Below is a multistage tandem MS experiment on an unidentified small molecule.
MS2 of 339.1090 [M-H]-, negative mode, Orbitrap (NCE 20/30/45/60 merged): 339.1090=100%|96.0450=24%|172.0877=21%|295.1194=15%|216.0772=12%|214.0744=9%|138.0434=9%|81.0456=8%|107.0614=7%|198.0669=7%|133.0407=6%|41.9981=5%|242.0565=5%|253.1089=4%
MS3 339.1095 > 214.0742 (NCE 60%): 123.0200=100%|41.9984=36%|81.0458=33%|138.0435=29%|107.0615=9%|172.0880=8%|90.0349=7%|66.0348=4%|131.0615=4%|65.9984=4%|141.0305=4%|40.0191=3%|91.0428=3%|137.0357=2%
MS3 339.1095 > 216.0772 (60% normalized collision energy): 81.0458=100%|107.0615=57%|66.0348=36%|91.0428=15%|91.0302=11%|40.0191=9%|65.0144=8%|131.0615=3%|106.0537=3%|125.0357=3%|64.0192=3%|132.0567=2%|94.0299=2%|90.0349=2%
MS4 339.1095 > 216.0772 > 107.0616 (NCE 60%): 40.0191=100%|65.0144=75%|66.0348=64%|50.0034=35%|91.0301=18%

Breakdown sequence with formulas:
C17H15N4O4- -(C5H5N2O2)-> C12H10N2O2-
C17H15N4O4- -(C6H5NO2)-> C11H10N3O2-
Question: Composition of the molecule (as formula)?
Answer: C17H16N4O4
Question: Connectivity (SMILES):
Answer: c1(-n2ncc(C(=O)O)c2C)cccc(NC(=O)c2c(C)noc2C)c1
